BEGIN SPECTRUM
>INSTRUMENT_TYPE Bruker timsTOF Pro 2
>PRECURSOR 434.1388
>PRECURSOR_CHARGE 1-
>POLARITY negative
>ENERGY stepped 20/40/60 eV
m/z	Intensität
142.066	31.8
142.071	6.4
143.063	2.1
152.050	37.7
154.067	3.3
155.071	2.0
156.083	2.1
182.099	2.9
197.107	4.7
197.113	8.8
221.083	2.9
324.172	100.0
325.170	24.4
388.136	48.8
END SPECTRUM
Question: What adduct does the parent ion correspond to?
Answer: [M+HCOO]-
Question: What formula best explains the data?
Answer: C19H23N3O4S
Question: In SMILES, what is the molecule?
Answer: CN(CC(=O)NC(C)(C)C)C(=O)CN1c2cccc3cccc(c23)S1(=O)=O
